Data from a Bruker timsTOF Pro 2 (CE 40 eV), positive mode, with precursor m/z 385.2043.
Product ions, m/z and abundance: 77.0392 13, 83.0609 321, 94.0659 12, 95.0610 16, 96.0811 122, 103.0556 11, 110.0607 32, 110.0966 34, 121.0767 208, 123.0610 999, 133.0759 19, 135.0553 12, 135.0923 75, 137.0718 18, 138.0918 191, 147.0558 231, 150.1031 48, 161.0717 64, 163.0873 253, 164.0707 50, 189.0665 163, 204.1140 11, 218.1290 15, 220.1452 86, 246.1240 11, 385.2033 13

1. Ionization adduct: [M+H]+
2. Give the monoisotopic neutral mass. 384.1962
3. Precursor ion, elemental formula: C21H26FN4O2+
4. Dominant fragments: 189.0665 C10H9N2O2+, 164.0707 C9H10NO2+, 150.1031 C8H12N3+, 147.0558 C8H7N2O+, 138.0918 C8H12NO+, 123.0610 C8H8F+, 96.0811 C6H10N+, 83.0609 C4H7N2+
5. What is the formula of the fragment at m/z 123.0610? C8H8F+
6. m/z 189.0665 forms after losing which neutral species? C11H17FN2
7. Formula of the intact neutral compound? C21H25FN4O2
8. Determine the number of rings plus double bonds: 11
9. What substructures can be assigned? amide, lactam, benzene ring, pyrazole, aryl fluoride
10. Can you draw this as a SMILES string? Cc1cc(CNC(=O)C2CCC(=O)N(C3CC3)C2c2ccnn2C)ccc1F
